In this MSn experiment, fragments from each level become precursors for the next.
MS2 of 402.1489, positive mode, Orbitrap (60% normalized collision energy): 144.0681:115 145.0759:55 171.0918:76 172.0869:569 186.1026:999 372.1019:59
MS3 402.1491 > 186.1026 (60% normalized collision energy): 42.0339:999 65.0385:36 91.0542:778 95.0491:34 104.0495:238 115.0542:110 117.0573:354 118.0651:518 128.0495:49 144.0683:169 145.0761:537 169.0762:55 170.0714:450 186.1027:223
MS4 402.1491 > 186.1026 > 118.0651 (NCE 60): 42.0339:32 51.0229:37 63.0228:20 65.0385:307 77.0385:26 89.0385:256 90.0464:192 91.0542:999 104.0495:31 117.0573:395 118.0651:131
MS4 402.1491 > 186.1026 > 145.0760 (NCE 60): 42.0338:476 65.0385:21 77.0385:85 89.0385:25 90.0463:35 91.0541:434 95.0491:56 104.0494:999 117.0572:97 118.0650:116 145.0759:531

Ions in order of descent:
C20H24N3O4S+ -(C9H12O4S)-> C11H12N3+ -(C3H4N2)-> C8H8N+
C20H24N3O4S+ -(C9H12O4S)-> C11H12N3+ -(C2H3N)-> C9H9N2+
Anyone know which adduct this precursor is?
[M+H]+
Deduce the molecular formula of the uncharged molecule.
C20H23N3O4S
Write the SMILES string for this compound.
COc1cc(S(=O)(=O)NC(C)c2ccc(-n3ccnc3)cc2)c(OC)cc1C
